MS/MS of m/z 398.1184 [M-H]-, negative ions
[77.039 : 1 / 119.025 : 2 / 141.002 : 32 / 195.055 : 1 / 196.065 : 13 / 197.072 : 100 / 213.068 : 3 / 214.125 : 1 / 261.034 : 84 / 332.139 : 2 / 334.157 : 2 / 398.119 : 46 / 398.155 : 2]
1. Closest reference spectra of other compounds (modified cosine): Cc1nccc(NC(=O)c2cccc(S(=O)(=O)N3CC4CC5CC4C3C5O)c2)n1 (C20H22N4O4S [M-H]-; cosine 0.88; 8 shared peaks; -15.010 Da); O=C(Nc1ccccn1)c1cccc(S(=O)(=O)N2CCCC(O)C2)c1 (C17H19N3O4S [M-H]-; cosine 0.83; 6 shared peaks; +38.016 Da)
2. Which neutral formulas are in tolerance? C20H27ClFNS2 (-0.2 ppm), C18H15F2N7O2 (+0.4 ppm), C20H21N3O4S (+1.0 ppm), C12H20ClF2N7O4 (+5.9 ppm), C17H25N3O4S2 (-7.4 ppm); 148 CHNOPSFCl formulas within 10 ppm
3. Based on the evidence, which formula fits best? C20H21N3O4S
4. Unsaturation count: 12
5. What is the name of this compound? 3-({2-hydroxy-4-azatricyclo[4.2.1.0,3,7]nonan-4-yl}sulfonyl)-N-(pyridin-2-yl)benzamide
6. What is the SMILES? c1(C(=O)Nc2ccccn2)cccc(S(=O)(=O)N2CC3CC4CC3C2C4O)c1
7. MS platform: Bruker timsTOF Pro 2
8. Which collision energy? 40 eV
9. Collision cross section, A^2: 188.8
